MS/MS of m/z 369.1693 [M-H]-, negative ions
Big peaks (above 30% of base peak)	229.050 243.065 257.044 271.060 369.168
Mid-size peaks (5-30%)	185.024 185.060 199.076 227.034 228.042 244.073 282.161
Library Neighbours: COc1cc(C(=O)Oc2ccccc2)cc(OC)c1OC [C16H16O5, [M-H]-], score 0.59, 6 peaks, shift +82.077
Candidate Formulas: C13H25F3N6OS (+0.8 ppm), C11H28ClN8O2P (+1.2 ppm), C15H31O8P (+2.5 ppm), C22H26O5 (-3.9 ppm); 33 CHNOPSFCl formulas within 5 ppm
Formula: C22H26O5
Precursor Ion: C22H25O5-
Fragments: 271.060 C15H11O5-, 257.044 C14H9O5-, 243.065 C14H11O4-, 229.050 C13H9O4-, 185.060 C12H9O2-
Smiles: COC1=C(C)C(=O)c2c(cc(O)c3c2OC(C)C3(C)CCC=C(C)C)C1=O
Name: Furaquinocin C
Instrument: Orbitrap ID-X, MSn scans merged into one pseudo-MS2
Collision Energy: NCE 20/40/45/60 merged
